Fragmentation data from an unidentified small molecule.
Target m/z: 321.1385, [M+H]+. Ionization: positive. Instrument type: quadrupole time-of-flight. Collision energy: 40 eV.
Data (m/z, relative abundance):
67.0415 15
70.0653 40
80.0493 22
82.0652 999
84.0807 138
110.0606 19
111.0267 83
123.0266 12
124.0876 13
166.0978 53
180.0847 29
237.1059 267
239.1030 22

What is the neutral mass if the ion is [M+H]+? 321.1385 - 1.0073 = 320.1312 Da.
Elemental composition C15H20N4O2S (+1.6 ppm, RDBE 8), picked from 47 formulas within 10 ppm.
The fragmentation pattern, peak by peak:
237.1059 C12H17N2OS+, loss of C3H4N2O
166.0978 C8H12N3O+, loss of C7H9NOS
111.0267 C6H7S+, loss of C9H14N4O2
84.0807 C5H10N+, loss of C10H11N3O2S
82.0652 C5H8N+, loss of C10H13N3O2S
70.0653 C4H8N+, loss of C11H13N3O2S; pyrrolinium (proline/pyrrolidine immonium)
Suggested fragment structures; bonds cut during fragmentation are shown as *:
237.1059 *C1CCCN1CC(=O)NCCc1ccsc1
166.0978 *CN1CCCC1c1noc(C)n1
111.0267 *CCc1ccsc1
84.0807 *CN1CCCC1*
Record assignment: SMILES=Cc1nc(C2CCCN2CC(=O)NCCc2ccsc2)no1; formula=C15H20N4O2S
